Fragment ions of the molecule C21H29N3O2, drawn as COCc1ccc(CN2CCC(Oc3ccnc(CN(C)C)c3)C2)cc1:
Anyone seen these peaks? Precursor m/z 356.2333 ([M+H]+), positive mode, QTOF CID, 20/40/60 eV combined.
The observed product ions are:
#Product m/z, Abundance
135.0809, 100
204.1387, 74
105.0703, 30
356.2341, 30
91.0547, 28
119.0499, 16
103.0546, 14
153.1030, 8
120.0573, 7
79.0551, 6
77.0394, 4
172.1128, 3
128.0620, 3
115.0539, 2
Collision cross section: 181.9
